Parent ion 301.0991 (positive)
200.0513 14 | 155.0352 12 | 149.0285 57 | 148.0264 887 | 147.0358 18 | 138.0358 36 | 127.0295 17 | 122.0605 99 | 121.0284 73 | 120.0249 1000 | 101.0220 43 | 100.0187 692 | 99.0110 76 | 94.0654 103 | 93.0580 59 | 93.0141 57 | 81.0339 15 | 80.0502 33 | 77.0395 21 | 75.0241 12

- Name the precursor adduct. [M+H]+
- Molecular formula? C16H13FN2O3
- Main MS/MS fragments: 120.0249 C7H3FN+, 100.0187 C7H2N+, 94.0654 C6H8N+
- 2D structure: N#Cc1c(F)cccc1C(=O)N1CCOC(c2ccco2)C1
- Which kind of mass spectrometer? Bruker timsTOF Pro 2
- Which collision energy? 60 eV
- Collision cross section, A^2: 163.2
